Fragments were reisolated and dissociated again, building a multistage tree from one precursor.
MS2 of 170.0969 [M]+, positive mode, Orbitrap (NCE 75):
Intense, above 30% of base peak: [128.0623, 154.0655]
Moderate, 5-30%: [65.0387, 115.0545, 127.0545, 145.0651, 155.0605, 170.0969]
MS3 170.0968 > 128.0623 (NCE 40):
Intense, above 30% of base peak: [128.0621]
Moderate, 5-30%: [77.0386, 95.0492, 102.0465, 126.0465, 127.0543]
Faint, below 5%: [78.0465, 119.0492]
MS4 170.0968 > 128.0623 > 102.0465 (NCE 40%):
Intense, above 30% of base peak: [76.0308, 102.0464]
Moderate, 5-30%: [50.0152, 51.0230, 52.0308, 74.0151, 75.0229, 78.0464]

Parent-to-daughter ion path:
C12H12N+ -(C2H4N)-> C10H8+ -(C2H2)-> C8H6+
Question: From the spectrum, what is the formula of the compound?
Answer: C12H12N+
Question: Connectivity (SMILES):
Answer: C[n+]1ccc(-c2ccccc2)cc1
Question: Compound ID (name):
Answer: Cyperquat
